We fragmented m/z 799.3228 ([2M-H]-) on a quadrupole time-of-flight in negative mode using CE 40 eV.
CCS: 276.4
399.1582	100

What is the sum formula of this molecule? C22H20N6O2
